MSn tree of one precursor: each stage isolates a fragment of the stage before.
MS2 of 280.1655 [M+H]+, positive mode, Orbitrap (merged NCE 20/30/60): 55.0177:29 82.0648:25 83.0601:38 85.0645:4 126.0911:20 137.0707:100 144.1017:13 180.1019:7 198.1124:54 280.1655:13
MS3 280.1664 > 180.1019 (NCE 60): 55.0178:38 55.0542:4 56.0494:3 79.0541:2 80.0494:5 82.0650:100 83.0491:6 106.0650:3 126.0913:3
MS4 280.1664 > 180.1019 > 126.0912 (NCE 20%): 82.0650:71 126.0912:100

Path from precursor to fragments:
C14H22N3O3+ -(C4H8N2O)-> C10H14NO2+ -(C3H2O)-> C7H12NO+
Q: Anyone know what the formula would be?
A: C14H21N3O3
Q: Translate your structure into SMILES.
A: Cc1cnn(CCC(=O)N2CCC(CC(=O)O)CC2)c1
